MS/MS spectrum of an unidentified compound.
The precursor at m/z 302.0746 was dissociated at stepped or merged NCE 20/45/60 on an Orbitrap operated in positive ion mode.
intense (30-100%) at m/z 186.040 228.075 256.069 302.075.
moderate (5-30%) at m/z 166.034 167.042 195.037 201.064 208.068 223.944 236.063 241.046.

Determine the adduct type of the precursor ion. [M+H]+. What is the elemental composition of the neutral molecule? C12H10F3N3O3. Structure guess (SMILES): CC(NC(=O)c1ccn2cc(C(F)(F)F)nc2c1)C(=O)O.
